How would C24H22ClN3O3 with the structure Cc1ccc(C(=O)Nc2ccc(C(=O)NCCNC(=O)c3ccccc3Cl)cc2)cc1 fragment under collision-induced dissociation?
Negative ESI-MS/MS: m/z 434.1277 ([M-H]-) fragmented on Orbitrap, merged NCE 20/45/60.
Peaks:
- 41.9980   0.38 <CNO->
- 210.0918   0.16 <C14H12NO->
- 235.0871   0.09 <C15H11N2O->
- 249.1026   0.26 <C16H13N2O->
- 279.1135   0.80 <C17H15N2O2->
- 322.1205   0.08 <C18H16N3O3->
- 434.1277   1.00 <C24H21ClN3O3->
